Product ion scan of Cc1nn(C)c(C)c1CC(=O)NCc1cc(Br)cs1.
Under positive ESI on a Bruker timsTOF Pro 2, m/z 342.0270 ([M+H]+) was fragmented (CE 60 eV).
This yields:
mz = [69.9872, 82.0655, 94.9953, 96.0030, 123.0919, 174.9221]
I = [85, 130, 84, 700, 273, 1000]
label = ["", "", "C5H3S+", "C5H4S+", "C7H11N2+", "C5H4BrS+"]
Collision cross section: 173.9
